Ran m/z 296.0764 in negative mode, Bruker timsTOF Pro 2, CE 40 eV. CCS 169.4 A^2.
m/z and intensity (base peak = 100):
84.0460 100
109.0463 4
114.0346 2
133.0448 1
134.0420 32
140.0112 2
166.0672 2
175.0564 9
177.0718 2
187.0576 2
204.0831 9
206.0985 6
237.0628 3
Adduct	[M-H]-
Formula	C14H16FNO3S
Smiles	CSCc1cc(F)ccc1CNC(=O)C1(C(=O)O)CC1
Name	1-[({4-fluoro-2-[(methylsulfanyl)methyl]phenyl}methyl)carbamoyl]cyclopropane-1-carboxylic acid
